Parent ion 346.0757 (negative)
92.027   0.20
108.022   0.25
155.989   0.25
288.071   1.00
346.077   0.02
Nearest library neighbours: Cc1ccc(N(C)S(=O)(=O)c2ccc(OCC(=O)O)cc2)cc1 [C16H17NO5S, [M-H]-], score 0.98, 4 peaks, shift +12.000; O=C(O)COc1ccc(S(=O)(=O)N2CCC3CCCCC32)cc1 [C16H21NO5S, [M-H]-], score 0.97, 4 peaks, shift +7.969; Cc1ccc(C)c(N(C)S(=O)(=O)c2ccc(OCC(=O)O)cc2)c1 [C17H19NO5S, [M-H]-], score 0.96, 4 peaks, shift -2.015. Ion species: [M-H]-. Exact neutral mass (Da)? 347.0827. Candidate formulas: C17H17NO5S (+0.7 ppm), C18H10FN5O2 (+3.2 ppm), C10H15ClFN9S (-4.0 ppm), C11H20Cl2FN3O4 (+4.3 ppm); 84 CHNOPSFCl formulas within 10 ppm. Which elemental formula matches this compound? C17H17NO5S. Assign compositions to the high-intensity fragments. 288.071 C15H14NO3S-, 155.989 C6H4O3S-, 92.027 C6H4O-. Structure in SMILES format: Cc1cccc2c1CCN2S(=O)(=O)c1ccc(OCC(=O)O)cc1. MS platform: Bruker timsTOF Pro 2. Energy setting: 20/40/60 eV combined. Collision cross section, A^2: 171.8.
